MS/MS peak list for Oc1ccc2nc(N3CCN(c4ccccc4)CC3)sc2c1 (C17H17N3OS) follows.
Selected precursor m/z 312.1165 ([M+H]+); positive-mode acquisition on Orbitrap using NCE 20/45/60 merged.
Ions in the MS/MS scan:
- +++ (above 30% of base peak): 193.0430, 312.1165
- ++ (5-30%): 118.0648, 120.0805, 146.0963, 152.0162, 166.0320, 219.0589
